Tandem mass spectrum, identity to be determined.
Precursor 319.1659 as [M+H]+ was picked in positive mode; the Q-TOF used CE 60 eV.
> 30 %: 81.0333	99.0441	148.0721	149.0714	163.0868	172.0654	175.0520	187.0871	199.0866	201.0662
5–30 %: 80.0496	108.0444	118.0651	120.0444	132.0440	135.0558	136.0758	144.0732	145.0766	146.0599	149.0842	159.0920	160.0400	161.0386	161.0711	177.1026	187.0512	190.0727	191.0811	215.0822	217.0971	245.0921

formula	C17H22N2O4
smiles	CCOC(=O)C1(C(=O)Nc2ccc3c(c2)N(C)CCO3)CCC1
